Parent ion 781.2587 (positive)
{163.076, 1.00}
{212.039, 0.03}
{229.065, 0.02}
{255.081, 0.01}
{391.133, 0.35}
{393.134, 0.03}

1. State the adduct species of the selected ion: [2M+H]+
2. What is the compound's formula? C19H22N2O5S
3. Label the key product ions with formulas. 163.076 C10H11O2+
4. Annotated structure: O=S(N)(=O)c1cc(C(=O)NC(C)c2ccc3c(c2)OCCO3)cc(C)c1C
5. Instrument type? Bruker timsTOF Pro 2
6. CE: stepped 20/40/60 eV
7. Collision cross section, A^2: 275.9
